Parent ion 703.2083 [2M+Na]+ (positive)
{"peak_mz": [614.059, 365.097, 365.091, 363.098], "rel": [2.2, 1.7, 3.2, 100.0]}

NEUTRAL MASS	340.1093
FORMULA	C15H20N2O5S
PRECURSOR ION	C30H40N4NaO10S2+
FRAGMENTS	363.098 C15H20N2NaO5S+
RDBE	7
INSTRUMENT	Bruker timsTOF Pro 2
COLLISION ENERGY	60 eV
CCS	235.7
